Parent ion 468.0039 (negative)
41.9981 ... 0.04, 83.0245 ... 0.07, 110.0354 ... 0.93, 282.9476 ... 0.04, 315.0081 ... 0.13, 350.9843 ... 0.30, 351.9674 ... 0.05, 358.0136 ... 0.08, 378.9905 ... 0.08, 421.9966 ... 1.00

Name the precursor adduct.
[M+HCOO]-
Monoisotopic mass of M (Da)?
423.0057
Composition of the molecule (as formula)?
C17H12Cl3N5O2
Any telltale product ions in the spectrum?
41.9981 = cyanate
What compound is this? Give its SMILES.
NC(=O)c1nnn(Cc2cc(Cl)c(C(=O)c3ccc(Cl)cc3)c(Cl)c2)c1N
What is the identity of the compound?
Carboxyamidotriazole
Instrument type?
Orbitrap ID-X
Which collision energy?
NCE 20
